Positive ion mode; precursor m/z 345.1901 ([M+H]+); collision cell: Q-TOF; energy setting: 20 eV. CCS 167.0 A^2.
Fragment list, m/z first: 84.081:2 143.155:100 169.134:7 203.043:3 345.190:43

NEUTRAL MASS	344.1824
PRECURSOR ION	C16H24F3N4O+
FRAGMENTS	169.134 C9H17N2O+; 143.155 C8H19N2+
FORMULA	C16H23F3N4O
RDBE	6
GROUPS	tertiary amine; urea; pyridine; pyrrolidine; trifluoromethyl
NAME	3-{[ethyl(methyl)amino]methyl}-N-{[6-(trifluoromethyl)pyridin-2-yl]methyl}pyrrolidine-1-carboxamide
SMILES	CCN(C)CC1CCN(C(=O)NCc2cccc(C(F)(F)F)n2)C1
